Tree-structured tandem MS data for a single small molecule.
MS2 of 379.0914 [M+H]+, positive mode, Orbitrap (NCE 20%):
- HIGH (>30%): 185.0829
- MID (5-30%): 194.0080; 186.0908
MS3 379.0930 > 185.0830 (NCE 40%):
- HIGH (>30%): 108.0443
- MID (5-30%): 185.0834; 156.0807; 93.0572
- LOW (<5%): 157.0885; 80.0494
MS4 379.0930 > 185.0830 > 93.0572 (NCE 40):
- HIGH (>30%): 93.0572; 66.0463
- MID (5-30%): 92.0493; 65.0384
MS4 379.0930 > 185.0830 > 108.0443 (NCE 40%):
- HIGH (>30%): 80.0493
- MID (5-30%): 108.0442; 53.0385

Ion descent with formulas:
C20H15N2O6+ -(C8H4NO5)-> C12H11NO+ -(C6H4O)-> C6H7N+
C20H15N2O6+ -(C8H4NO5)-> C12H11NO+ -(C6H5)-> C6H6NO+
Formula	C20H14N2O6
Smiles	O=C(Nc1ccc(Oc2ccccc2)cc1)c1cccc([N+](=O)[O-])c1C(=O)O
